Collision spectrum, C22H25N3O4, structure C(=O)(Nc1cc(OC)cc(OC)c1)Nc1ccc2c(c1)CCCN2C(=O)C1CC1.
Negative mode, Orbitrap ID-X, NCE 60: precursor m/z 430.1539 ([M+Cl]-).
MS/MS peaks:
TALL (above 30% of base peak): [137.047; 152.070; 215.118]
MEDIUM (5-30%): [130.065]
